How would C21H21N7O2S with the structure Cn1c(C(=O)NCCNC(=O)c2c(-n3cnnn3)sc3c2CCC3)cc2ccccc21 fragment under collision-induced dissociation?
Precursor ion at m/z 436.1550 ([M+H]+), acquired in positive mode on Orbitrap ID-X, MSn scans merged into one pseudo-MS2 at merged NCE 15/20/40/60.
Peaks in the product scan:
strong (>30%): 89.0385 158.0600 [C10H8NO+] 201.1021 [C12H13N2O+]
medium (5-30%): 44.0495 [C2H6N+] 77.0384 [C6H5+] 95.0490 103.0541 130.0651 [C9H8N+] 191.0274 233.0854 234.0694 279.0585 295.0897
weak (<5%): 51.0229 157.0760 [C10H9N2+] 163.0324 208.0538 267.0584 277.0752 365.1426
